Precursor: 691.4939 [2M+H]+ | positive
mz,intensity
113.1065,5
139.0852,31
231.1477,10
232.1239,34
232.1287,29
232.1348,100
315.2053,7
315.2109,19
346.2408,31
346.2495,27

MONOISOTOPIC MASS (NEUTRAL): 345.2416. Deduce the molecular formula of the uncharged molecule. C20H31N3O2. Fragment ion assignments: 346.2495 C20H32N3O2+, 315.2053 C19H27N2O2+, 232.1348 C14H18NO2+, 231.1477 C14H19N2O+, 139.0852 C7H11N2O+. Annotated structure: CNC1CCCN(C(=O)c2ccc(CN3CC(C)OC(C)C3)cc2)C1. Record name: 1-{4-[(2,6-dimethylmorpholin-4-yl)methyl]benzoyl}-N-methylpiperidin-3-amine. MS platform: Bruker timsTOF Pro 2. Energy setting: 60 eV.
